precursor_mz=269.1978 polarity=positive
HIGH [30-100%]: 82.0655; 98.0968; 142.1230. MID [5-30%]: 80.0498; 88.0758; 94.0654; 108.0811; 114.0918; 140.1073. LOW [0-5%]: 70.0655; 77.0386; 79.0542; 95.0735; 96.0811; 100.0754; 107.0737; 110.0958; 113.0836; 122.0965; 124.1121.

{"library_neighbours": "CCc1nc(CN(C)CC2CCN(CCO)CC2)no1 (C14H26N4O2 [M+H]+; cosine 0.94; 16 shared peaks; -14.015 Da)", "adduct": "[M+H]+", "formula": "C13H24N4O2", "fragments": "142.1230 C8H16NO+; 98.0968 C6H12N+; 94.0654 C6H8N+; 88.0758 C4H10NO+; 82.0655 C5H8N+", "groups": "alcohol; secondary amine; tertiary amine; piperidine", "smiles": "C(O)CN1CCC(CNCc2noc(CC)n2)CC1", "name": "2-[4-({[(5-ethyl-1,2,4-oxadiazol-3-yl)methyl]amino}methyl)piperidin-1-yl]ethan-1-ol", "instrument": "Bruker timsTOF Pro 2", "collision_energy": "60 eV", "ccs": "161.5"}
